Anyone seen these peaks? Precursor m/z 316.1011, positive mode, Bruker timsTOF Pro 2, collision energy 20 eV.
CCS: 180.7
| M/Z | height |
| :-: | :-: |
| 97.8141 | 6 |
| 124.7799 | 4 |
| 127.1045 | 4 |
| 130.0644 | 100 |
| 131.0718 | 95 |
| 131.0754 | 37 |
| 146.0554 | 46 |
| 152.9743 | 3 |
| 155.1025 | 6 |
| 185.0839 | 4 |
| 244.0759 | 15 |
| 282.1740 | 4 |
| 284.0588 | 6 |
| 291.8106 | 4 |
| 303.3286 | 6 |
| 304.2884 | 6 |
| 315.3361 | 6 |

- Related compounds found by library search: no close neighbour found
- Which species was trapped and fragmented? [M+H-NH3]+
- What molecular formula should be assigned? C17H20N2O3S
- The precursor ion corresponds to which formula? C17H18NO3S+
- Key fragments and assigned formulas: 130.0644 C9H8N+
- 2D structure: COc1ccc(C)cc1S(=O)(=O)NC1Cc2ccccc2C1N
- Give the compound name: N-[(1R,2R)-1-amino-2,3-dihydro-1H-inden-2-yl]-2-methoxy-5-methylbenzene-1-sulfonamide
